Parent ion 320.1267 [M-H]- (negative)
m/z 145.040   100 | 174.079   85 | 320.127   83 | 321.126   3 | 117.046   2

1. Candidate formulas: C16H15N7O (+0.5 ppm), C20H19NO3 (-7.8 ppm), C11H21FN5O3P (-8.2 ppm); 40 CHNOPSFCl formulas within 10 ppm
2. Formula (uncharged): C16H15N7O
3. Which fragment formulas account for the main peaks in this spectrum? 174.079 C8H8N5-, 145.040 C8H5N2O-
4. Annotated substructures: benzene ring; imidazole; pyrimidine
5. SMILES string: O=c1[nH]c2ccc(CNc3ncnc4c3ncn4C3CC3)cc2[nH]1
6. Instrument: Bruker timsTOF Pro 2
7. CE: 20 eV
8. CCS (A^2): 191.2
